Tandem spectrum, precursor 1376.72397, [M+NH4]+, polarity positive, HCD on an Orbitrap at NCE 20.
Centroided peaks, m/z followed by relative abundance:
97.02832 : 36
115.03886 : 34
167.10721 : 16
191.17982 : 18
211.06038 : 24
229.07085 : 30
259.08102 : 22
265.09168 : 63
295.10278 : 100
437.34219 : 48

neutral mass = 1358.6871
formula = C67H106O28
smiles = C=CC(C)(O)CCC=C(C)C(=O)OC1CC2(C(=O)O)CCC3(C)C(=CCC4C5(C)CCC(OC6OC(COC7OCC(O)C(O)C7O)C(O)C(OC7OCC(O)C(O)C7O)C6OC6OC(CO)C(O)C(O)C6OC6OCC(O)C(O)C6O)C(C)(C)C5CCC43C)C2CC1(C)C
